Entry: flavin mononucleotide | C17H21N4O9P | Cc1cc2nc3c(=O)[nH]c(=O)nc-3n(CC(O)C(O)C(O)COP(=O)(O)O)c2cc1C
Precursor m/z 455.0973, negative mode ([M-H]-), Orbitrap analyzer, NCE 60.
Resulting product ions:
41.9982,5 = CNO-; 78.9587,100 = O3P-; 96.9693,92 = H2O4P-; 138.9798,5 = C2H4O5P-; 198.0667,5; 212.0824,10; 241.0724,4; 255.0882,3 = C13H11N4O2-
